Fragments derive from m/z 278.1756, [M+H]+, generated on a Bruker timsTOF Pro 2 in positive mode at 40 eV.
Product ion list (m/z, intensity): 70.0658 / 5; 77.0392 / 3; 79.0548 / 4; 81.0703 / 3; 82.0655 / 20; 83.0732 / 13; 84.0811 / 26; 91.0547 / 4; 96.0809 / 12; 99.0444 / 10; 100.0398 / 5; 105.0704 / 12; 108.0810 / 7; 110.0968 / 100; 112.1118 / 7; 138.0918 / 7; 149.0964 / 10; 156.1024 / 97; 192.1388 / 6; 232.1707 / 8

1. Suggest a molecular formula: C16H23NO3
2. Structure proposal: Cc1ccc(C)c(OCCN2CCCC(C(=O)O)C2)c1
